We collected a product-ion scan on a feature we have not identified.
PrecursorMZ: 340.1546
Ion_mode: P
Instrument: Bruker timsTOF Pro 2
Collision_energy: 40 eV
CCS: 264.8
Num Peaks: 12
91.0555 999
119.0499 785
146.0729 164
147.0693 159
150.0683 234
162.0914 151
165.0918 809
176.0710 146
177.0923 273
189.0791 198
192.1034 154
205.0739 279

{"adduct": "[M+H]+", "neutral_mass": "339.1471", "precursor_ion": "C20H22NO4+", "fragments": "165.0918 C10H13O2+, 119.0499 C8H7O+, 91.0555 C7H7+", "diagnostic_ions": "91.0555 = benzyl/tropylium", "formula": "C20H21NO4", "rdbe": "11", "groups": "amide; methoxy; benzene ring", "name": "2-(2,3-dihydro-1-benzofuran-2-carbonyl)-6,7-dimethoxy-1,2,3,4-tetrahydroisoquinoline", "smiles": "COc1cc2c(cc1OC)CN(C(=O)C1Cc3ccccc3O1)CC2"}
